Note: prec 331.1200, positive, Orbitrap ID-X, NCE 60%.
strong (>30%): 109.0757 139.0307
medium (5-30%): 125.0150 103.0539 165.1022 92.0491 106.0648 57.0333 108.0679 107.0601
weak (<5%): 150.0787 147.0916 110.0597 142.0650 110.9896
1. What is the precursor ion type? [M+H]+
2. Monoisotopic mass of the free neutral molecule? 330.1135
3. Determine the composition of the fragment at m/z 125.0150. C7H6Cl+
4. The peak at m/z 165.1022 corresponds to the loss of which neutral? C9H7ClO
5. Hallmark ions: 125.0150 = chlorobenzyl
6. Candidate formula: C18H19ClN2O2
7. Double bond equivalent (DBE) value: 10
8. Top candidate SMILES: CCC(=O)Nc1ccc(NC(=O)CCc2ccccc2Cl)cc1
